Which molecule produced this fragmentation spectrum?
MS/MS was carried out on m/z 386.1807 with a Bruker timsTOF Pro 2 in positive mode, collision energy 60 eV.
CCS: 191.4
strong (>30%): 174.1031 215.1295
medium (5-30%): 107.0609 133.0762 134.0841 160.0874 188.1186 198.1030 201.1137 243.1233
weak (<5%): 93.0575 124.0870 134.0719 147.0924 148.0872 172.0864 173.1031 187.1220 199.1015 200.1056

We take [M+H]+, so the intact neutral weighs 386.1807 - 1.0073 = 385.1734 Da.
Against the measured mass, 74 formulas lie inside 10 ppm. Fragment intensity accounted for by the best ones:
C13H24N9O3P -1.4 ppm, 100%
C17H22F3N5O2 +2.2 ppm, 100%
C19H23N5O4 -4.1 ppm, 100%
C20H21F2N5O +5.2 ppm, 100%
Candidates C17H22F3N5O2 and C19H23N5O4 explain the spectrum equally; C17H22F3N5O2 is correct (+2.2 ppm, RDBE 8).
Fragment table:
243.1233 C13H15N4O+, loss of C4H8F3NO
215.1295 C12H15N4+, loss of C5H8F3NO2
201.1137 C11H13N4+, loss of C6H10F3NO2
198.1030 C12H12N3+, loss of C5H11F3N2O2
172.0864 C10H10N3+, loss of C7H13F3N2O2
160.0874 C9H10N3+, loss of C8H13F3N2O2
107.0609 C6H7N2+, loss of C11H16F3N3O2
Annotated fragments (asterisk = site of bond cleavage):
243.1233 *C(=O)Cc1c(C)nn(-c2nc(C)cc(C)n2)c1C
215.1295 *Cc1c(C)nn(-c2nc(C)cc(C)n2)c1C
201.1137 *c1c(C)nn(-c2nc(C)cc(C)n2)c1C
107.0609 *c1nc(C)cc(C)n1
Answer: C17H22F3N5O2, Cc1cc(C)nc(-n2nc(C)c(CC(=O)N(CCO)CC(F)(F)F)c2C)n1
